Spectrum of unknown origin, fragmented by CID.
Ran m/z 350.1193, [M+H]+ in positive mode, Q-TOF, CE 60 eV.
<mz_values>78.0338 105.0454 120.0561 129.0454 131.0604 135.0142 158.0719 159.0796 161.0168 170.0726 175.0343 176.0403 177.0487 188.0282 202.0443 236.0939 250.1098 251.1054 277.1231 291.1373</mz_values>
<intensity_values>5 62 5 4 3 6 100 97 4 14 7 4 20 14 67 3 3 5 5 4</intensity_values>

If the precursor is [M+H]+, then M = 350.1193 - 1.0073 = 349.1120 Da.
For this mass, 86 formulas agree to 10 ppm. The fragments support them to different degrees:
C14H16FN7OS -0.2 ppm, 100%
C12H18F2N5O3P +1.4 ppm, 100%
C16H20ClN5S -2.2 ppm, 99%
C17H15N7S +3.0 ppm, 100%
Tied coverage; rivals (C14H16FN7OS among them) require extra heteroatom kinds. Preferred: C17H15N7S, +3.0 ppm, RDBE 14.
Annotated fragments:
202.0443 C10H8N3S+, loss of C7H8N4
188.0282 C9H6N3S+, loss of C8H10N4
170.0726 C10H8N3+, loss of C7H8N4S
158.0719 C9H8N3+, loss of C8H8N4S
78.0338 C5H4N+, loss of C12H12N6S
Give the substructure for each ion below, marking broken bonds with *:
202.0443 *Sc1cc(C)nc(-c2cccnc2)n1
188.0282 *Sc1cc(*)nc(-c2cccnc2)n1
170.0726 *c1cc(C)nc(-c2cccnc2)n1
158.0719 *c1cc(*)nc(-c2cccnc2)n1
Record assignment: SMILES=Cc1cc(Sc2nc3nc(C)cc(C)n3n2)nc(-c2cccnc2)n1; formula=C17H15N7S
